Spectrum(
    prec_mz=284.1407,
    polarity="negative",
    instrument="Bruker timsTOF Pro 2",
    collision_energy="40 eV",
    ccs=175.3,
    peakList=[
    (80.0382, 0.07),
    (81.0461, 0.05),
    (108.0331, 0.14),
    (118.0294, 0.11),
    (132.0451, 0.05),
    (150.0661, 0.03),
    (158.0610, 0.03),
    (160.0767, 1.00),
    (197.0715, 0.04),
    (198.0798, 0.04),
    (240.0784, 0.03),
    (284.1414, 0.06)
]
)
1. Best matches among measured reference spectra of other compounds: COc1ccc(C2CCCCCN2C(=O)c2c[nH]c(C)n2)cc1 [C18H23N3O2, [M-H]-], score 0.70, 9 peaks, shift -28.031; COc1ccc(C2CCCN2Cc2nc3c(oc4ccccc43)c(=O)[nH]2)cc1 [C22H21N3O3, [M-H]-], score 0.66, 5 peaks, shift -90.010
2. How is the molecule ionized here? [M-H]-
3. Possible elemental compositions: C7H21FN7O2P (+0.5 ppm), C16H19N3O2 (+0.9 ppm), C9H19N9S (-1.5 ppm), C10H21F2N3O4 (-7.1 ppm), C10H24ClN3O4 (+8.6 ppm); 22 CHNOPSFCl formulas within 10 ppm
4. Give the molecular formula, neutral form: C16H19N3O2
5. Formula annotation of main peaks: 160.0767 C10H10NO-; 132.0451 C8H6NO-; 108.0331 C5H4N2O-; 81.0461 C4H5N2-; 80.0382 C4H4N2-
6. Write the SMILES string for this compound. COc1ccc(C2CCCN2C(=O)c2nc[nH]c2C)cc1
